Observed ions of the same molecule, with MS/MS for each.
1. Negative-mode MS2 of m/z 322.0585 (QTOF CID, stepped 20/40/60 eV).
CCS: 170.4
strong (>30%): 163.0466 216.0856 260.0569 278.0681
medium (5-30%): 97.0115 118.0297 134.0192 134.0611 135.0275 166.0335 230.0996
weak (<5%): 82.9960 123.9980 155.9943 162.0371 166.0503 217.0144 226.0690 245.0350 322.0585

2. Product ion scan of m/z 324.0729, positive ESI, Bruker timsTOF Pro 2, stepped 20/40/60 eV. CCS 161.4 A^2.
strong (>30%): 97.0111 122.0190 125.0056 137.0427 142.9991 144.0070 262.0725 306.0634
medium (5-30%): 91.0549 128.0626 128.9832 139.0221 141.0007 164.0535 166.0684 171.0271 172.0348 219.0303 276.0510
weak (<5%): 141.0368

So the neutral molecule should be 323.0658 from 322.0585 as [M-H]-, 323.0656 from 324.0729 as [M+H]+.
Deduce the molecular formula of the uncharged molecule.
C15H17NO3S2
What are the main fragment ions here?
from the [M-H]- precursor, 278.0681 C14H16NOS2-; 260.0569 C14H14NS2-; 216.0856 C13H14NS-; 163.0466 C9H9NS-; 134.0192 C8H6S-
Give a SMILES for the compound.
CN(Cc1ccc(S(C)=O)cc1)Cc1csc(C(=O)O)c1
